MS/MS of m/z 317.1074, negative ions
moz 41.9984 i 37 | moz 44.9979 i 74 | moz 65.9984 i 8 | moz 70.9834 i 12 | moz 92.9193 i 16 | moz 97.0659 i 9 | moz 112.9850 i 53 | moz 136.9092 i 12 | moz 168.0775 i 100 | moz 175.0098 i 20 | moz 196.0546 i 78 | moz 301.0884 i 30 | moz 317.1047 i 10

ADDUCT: [M-H]-
CANDIDATE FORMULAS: C15H18N4O2S (-1.2 ppm), C11H21ClF2N2O4 (-3.5 ppm), C10H21F3N4S2 (-4.1 ppm), C9H24Cl2N6S (-4.2 ppm), C12H19FN4O3S (-4.8 ppm); 28 CHNOPSFCl formulas within 5 ppm
FORMULA: C15H18N4O2S
FRAGMENTS: 301.0884 C15H15N3O2S-, 196.0546 C8H10N3OS-, 41.9984 CNO-
DIAGNOSTIC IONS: 41.9984 = cyanate
GROUPS: ketone; thioether; benzene ring
SMILES: CC(C)(C)c1nnc(SCC(=O)c2ccccc2)n(N)c1=O
NAME: 4-amino-6-tert-butyl-3-[(2-oxo-2-phenylethyl)sulfanyl]-1,2,4-triazin-5(4H)-one
INSTRUMENT: Orbitrap ID-X, MSn scans merged into one pseudo-MS2
COLLISION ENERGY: NCE 20/30/40/60 merged
